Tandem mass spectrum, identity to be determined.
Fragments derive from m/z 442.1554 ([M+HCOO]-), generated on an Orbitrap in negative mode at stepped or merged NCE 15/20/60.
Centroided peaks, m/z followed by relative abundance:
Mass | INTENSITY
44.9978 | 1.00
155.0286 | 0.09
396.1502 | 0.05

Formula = C20H23N5O2S
Groups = urea; benzene ring; piperidine; thiophene
Smiles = Cn1nc(C2CCCN(C(=O)NCc3cccs3)C2)n(-c2ccccc2)c1=O
